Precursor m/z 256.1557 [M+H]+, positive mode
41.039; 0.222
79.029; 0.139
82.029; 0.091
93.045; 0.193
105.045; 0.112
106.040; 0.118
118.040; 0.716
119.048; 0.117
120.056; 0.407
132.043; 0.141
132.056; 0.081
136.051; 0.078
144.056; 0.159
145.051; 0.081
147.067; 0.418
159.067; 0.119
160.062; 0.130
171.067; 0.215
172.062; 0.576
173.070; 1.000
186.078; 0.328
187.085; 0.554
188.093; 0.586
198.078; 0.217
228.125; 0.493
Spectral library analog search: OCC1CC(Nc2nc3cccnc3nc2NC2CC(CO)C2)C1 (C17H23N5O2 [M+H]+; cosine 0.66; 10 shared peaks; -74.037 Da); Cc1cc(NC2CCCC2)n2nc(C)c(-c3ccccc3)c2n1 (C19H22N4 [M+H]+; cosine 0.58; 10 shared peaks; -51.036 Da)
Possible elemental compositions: C14H17N5 (+0.1 ppm), C10H22FNO5 (+0.9 ppm), C11H18FN5O (-4.4 ppm)
What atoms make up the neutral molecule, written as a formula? C14H17N5
Count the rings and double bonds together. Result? 9
Deduced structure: Cc1nn(C)c2nc(NCC3CCC3)c(C#N)cc12
Instrument: Orbitrap ID-X
Collision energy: NCE 60
